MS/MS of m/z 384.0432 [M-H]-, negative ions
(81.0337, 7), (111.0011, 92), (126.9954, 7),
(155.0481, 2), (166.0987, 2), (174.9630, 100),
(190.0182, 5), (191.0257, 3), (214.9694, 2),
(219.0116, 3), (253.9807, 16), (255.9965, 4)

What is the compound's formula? C15H16ClN3O5S
Which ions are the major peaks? 253.9807 C9H5ClN3O2S-; 174.9630 C6H4ClO2S-; 126.9954 C6H4ClO-; 111.0011 C6H4Cl-
Structure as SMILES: c1(Cl)cc(C(=O)O)ccc1S(=O)(=O)Nc1ccn(C2CCOCC2)n1
MS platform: Bruker timsTOF Pro 2
CE: 60 eV
CCS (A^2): 177.7
